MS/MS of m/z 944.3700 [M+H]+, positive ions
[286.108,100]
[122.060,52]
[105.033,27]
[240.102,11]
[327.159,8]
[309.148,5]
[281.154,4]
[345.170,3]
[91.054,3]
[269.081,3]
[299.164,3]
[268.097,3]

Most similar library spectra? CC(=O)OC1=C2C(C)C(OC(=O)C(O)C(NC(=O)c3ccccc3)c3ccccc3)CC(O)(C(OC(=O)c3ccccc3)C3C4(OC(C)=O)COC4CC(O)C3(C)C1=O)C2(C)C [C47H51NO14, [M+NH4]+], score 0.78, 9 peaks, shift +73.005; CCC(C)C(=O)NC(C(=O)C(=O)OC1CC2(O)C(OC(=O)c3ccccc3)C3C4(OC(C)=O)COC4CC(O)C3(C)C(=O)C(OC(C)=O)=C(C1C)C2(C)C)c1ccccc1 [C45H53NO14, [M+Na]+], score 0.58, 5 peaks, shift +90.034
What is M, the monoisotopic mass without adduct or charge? 943.3626
MolecularFormula: C50H57NO17
Which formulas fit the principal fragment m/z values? 286.108 C16H16NO4+, 269.081 C16H13O4+, 240.102 C15H14NO2+, 122.060 C7H8NO+, 105.033 C7H5O+, 91.054 C7H7+
Title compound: 10-Deacetyl-7-xylosyl Paclitaxel
2D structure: CC(=O)OC12COC1CC(OC1OCC(O)C(O)C1O)C1(C)C(=O)C(O)C3=C(C)C(OC(=O)C(O)C(NC(=O)c4ccccc4)c4ccccc4)CC(O)(C(OC(=O)c4ccccc4)C21)C3(C)C
Family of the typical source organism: Taxaceae
Instrument: Orbitrap ID-X
Energy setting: 20% (normalized)
